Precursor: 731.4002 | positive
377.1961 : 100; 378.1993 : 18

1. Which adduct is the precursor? [2M+Na]+
2. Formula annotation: C20H26N4O2
3. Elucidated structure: C1COCCC1CCC(=O)Nc1nc2ccccc2nc1N1CCCC1
4. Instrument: Bruker timsTOF Pro 2
5. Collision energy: 60 eV
6. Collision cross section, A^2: 276.5
